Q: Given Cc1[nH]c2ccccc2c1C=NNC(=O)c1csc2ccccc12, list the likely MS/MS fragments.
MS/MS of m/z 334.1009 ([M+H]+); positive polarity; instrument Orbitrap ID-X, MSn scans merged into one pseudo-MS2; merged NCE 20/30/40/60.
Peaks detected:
(89.0384;100)
(161.0054;97) C9H5OS+
(157.0759;65) C10H9N2+
(334.1006;50) C19H16N3OS+
(133.0105;37) C8H5S+
(142.0524;29) C9H6N2+
(130.0649;19) C9H8N+
(103.0541;9)
(115.0415;9) C8H5N+
(63.0229;7)
(151.0211;6)
(95.0490;5)
(114.0337;4) C8H4N+
(88.0306;4)
(135.0261;3) C8H7S+
(156.0680;3) C10H8N2+
(77.0385;3) C6H5+
(91.0540;3)
(178.0320;2) C9H8NOS+
(203.0274;2) C10H7N2OS+
